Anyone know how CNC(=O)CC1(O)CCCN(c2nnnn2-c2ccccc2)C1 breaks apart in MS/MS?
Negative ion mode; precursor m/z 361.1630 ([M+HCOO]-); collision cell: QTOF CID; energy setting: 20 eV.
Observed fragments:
strong (>30%): 242.106 [C12H12N5O-] 315.158 [C15H19N6O2-]
medium (5-30%): 117.045
weak (<5%): 272.139 361.163
Ion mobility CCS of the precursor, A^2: 179.2
